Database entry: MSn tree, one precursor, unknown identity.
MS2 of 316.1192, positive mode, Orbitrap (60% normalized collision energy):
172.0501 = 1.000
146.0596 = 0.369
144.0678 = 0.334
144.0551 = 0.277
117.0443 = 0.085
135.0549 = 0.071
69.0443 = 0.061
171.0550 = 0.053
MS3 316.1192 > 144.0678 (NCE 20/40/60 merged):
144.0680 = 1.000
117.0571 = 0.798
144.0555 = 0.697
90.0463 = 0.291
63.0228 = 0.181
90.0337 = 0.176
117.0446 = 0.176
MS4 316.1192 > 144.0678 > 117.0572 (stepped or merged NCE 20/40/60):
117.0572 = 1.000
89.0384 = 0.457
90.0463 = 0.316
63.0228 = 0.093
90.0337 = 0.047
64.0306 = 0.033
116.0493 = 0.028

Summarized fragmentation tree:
C18H14N5O+ -(C9H6N3O)-> C9H8N2+ -(CHN)-> C8H7N+
- Fragmented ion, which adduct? [M+H]+
- Top-ranked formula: C18H13N5O
- Annotation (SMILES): O=C(Nc1cccc2ncccc12)c1ccc(-n2cccn2)nc1
